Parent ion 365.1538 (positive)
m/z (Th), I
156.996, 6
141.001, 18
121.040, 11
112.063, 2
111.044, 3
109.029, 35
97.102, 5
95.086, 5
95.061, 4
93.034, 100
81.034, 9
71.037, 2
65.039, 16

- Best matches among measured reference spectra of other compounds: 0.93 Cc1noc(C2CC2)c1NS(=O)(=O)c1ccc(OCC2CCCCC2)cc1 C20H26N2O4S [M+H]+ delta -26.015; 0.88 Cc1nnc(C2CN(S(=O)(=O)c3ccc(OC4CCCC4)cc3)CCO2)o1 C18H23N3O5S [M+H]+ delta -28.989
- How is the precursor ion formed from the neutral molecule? [M+H]+
- Formula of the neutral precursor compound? C18H24N2O4S
- Major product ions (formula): 156.996 C6H5O3S+; 141.001 C6H5O2S+; 97.102 C7H13+; 95.086 C7H11+; 95.061 C5H7N2+; 93.034 C6H5O+; 81.034 C5H5O+; 65.039 C5H5+
- Which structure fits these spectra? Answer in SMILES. Cc1noc(NS(=O)(=O)c2ccc(OCC3CCCCC3)cc2)c1C
- Instrument: Bruker timsTOF Pro 2
- CE: 60 eV
- Collision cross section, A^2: 201.6
